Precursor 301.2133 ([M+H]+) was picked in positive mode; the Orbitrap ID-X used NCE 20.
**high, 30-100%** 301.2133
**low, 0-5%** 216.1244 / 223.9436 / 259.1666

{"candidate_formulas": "C16H24N6 (-0.7 ppm), C18H27F3 (-1.5 ppm), C15H28N2O4 (+3.7 ppm), C13H25FN6O (-4.5 ppm)", "formula": "C16H24N6", "fragments": "259.1666 C13H19N6+", "smiles": "CC(C)N1CCN(c2ccc3nnc(C4CCC4)n3n2)CC1", "name": "1-{3-CYCLOBUTYL-[1,2,4]TRIAZOLO[4,3-B]PYRIDAZIN-6-YL}-4-(PROPAN-2-YL)PIPERAZINE"}
